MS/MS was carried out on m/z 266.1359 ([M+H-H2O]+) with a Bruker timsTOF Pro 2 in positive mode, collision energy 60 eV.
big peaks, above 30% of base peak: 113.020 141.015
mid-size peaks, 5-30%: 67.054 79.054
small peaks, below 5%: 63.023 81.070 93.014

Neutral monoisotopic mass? 283.1384. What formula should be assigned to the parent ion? C15H18F2NO+. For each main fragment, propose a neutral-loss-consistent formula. 141.015 C7H3F2O+, 113.020 C6H3F2+, 67.054 C5H7+. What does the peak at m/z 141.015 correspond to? C7H3F2O+. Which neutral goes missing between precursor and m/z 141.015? C8H15N. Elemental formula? C15H19F2NO2. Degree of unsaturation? 6. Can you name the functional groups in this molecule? amide; alcohol; benzene ring; aryl fluoride. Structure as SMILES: CC1(CNC(=O)c2cccc(F)c2F)CCCCC1O. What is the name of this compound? 2,3-difluoro-N-[(2-hydroxy-1-methylcyclohexyl)methyl]benzamide.
